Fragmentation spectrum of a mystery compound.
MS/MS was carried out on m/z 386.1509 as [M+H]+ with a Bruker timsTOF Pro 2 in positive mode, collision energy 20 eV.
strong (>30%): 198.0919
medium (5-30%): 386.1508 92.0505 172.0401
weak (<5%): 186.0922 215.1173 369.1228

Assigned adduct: [M+H]+. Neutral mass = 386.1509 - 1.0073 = 385.1436 Da.
How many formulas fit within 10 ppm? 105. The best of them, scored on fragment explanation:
C16H19N9OS +0.8 ppm, 100%
C23H19N3O3 +2.5 ppm, 100%
C13H17F2N9O3 +3.6 ppm, 100%
Tie-break: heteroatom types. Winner C23H19N3O3 (+2.5 ppm, RDBE 16); runner-up C16H19N9OS needs more element kinds.
Assigned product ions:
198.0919 C13H12NO+, loss of C10H8N2O2
186.0922 C12H12NO+, loss of C11H8N2O2
172.0401 C10H6NO2+, loss of C13H14N2O
92.0505 C6H6N+, loss of C17H14N2O3
Substructures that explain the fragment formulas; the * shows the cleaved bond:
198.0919 *Cc1ccc(OCc2cccnc2)cc1
186.0922 *c1ccc(OCc2cccnc2)cc1
172.0401 *C(=O)c1c[nH]c(=O)c2ccccc12
92.0505 *Cc1cccnc1
Which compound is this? 1-oxo-N-({4-[(pyridin-3-yl)methoxy]phenyl}methyl)-1,2-dihydroisoquinoline-4-carboxamide, C23H19N3O3, SMILES O=C(NCc1ccc(OCc2cccnc2)cc1)c1c[nH]c(=O)c2ccccc12.
